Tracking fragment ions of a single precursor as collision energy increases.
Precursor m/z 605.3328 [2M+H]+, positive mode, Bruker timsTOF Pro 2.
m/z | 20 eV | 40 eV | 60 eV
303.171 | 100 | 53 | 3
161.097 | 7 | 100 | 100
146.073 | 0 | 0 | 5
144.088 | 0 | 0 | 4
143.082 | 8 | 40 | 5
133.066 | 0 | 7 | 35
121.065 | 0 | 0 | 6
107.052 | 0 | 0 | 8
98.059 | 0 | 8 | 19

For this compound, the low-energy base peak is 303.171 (C17H23N2O3+) and the high-energy base peak is 161.097 (C11H13O+).
formula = C17H22N2O3
smiles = COc1cccc(C2(NC(=O)C3CCC(=O)N3C)CCC2)c1
